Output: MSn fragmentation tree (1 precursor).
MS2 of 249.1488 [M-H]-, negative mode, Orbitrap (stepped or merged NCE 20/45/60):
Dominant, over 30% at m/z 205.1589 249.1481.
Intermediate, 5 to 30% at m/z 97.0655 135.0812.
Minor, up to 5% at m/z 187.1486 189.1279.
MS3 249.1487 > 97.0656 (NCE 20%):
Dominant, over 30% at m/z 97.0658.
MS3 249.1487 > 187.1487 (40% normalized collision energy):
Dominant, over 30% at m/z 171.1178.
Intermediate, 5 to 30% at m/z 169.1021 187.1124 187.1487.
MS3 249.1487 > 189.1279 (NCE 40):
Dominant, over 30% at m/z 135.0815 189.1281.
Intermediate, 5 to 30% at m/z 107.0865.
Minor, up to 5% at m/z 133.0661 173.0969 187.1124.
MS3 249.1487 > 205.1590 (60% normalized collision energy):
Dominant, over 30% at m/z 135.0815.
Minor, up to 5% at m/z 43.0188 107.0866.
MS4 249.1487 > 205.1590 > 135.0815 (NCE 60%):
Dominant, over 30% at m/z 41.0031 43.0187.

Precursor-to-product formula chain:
C15H21O3- -(C9H12O2)-> C6H9O-
C15H21O3- -(CH2O3)-> C14H19-
C15H21O3- -(C2H4O2)-> C13H17O-
C15H21O3- -(CO2)-> C14H21O- -(C5H10)-> C9H11O-
Question: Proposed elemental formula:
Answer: C15H22O3
Question: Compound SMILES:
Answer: C=C(C(=O)O)C1CCC2(C)CCCC(=C)C2C1O
